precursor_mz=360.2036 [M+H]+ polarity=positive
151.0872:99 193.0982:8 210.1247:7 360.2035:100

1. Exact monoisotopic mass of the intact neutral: 359.1957
2. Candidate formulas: C18H25N5O3 (+1.6 ppm), C12H26N9O2P (+4.5 ppm), C13H31FN3O5P (-6.2 ppm), C13H31F2N5S2 (-7.2 ppm), C12H30ClN5O5 (+7.7 ppm); 40 CHNOPSFCl formulas within 10 ppm
3. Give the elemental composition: C18H25N5O3
4. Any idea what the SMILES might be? n1(C)nc(C(=O)NCCc2nc(C)cc(OC)n2)c2c1C(C)OC(C)C2
5. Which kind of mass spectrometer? Bruker timsTOF Pro 2
6. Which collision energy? 20 eV
7. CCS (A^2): 191.2
